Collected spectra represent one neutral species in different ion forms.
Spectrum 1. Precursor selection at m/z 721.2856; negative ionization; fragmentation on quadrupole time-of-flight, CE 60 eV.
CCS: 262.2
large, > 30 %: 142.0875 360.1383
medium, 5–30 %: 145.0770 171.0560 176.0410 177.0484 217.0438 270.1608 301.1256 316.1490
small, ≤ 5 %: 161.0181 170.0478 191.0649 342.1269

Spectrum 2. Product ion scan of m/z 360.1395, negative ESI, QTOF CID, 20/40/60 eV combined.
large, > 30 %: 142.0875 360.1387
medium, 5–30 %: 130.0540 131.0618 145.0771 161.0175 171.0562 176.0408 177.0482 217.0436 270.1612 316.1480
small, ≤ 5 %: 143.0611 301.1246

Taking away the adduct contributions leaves 361.1464 from 721.2856 as [2M-H]-; 361.1468 from 360.1395 as [M-H]-.
1. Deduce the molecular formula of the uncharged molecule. C18H23N3O3S
2. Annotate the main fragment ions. from the [M-H]- precursor, 316.1480 C17H22N3OS-, 161.0175 C8H5N2S-, 142.0875 C7H12NO2-, 131.0618 C8H7N2-, 130.0540 C8H6N2-
3. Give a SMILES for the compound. C1CCCCC1(NC(=O)Cn1c(CSC)nc2ccccc21)C(=O)O
4. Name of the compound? 1-(2-{2-[(methylsulfanyl)methyl]-1H-1,3-benzodiazol-1-yl}acetamido)cyclohexane-1-carboxylic acid
